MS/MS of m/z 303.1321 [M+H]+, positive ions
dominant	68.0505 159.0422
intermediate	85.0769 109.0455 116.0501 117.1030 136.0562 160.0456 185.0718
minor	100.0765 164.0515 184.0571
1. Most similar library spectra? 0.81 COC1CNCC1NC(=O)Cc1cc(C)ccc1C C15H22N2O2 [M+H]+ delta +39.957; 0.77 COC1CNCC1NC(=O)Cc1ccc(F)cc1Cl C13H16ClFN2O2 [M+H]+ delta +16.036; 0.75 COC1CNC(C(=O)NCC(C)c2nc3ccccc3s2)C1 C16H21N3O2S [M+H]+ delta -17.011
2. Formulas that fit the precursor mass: C10H23ClN2O6 (+1.2 ppm), C14H17F3N2O2 (+2.0 ppm), C14H20F2N2OS (-5.4 ppm), C16H24ClFS (-7.6 ppm), C9H20F2N4O3S (+8.0 ppm); 38 CHNOPSFCl formulas within 10 ppm
3. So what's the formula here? C14H17F3N2O2
4. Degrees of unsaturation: 6
5. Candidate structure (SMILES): COC1CNCC1NC(=O)Cc1ccccc1C(F)(F)F
6. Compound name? N-(4-methoxypyrrolidin-3-yl)-2-[2-(trifluoromethyl)phenyl]acetamide
7. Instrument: Bruker timsTOF Pro 2
8. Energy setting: 40 eV
9. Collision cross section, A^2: 164.8
